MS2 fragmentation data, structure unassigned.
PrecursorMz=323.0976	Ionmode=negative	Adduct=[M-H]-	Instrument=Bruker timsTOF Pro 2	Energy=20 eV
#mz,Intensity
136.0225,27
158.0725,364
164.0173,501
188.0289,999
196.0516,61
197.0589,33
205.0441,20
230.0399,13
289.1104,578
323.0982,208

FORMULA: C17H16N4OS
SMILES: Nc1nc(CSCC(=O)Nc2ccccc2)nc2ccccc12
NAME: 2-{[(4-aminoquinazolin-2-yl)methyl]sulfanyl}-N-phenylacetamide
